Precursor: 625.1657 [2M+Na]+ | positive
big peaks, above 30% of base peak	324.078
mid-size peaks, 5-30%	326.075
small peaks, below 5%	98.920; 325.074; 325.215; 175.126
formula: C15H15N3O2S
rdbe: 10
instrument: Bruker timsTOF Pro 2
collision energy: 40 eV
ccs: 238.2
